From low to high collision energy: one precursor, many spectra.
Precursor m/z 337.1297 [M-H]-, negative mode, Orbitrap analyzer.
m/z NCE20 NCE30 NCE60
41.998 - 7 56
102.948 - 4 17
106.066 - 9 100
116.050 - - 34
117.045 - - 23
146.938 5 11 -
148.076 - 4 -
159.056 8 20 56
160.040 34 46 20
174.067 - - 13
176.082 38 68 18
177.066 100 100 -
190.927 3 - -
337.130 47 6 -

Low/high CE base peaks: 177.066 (C9H9N2O2-) / 106.066 (C7H8N-).
Question: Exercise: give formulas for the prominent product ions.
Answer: 177.066 C9H9N2O2-; 176.082 C9H10N3O-; 174.067 C9H8N3O-; 160.040 C9H6NO2-; 159.056 C9H7N2O-; 117.045 C7H5N2-; 116.050 C8H6N-; 106.066 C7H8N-
Question: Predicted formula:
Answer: C18H18N4O3
Question: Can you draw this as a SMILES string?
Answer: CC(=O)Nc1ccc(C=NNC(=O)CNC(=O)c2ccccc2)cc1
Question: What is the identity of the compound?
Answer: N-(2-{2-[4-(acetylamino)benzylidene]hydrazino}-2-oxoethyl)benzamide
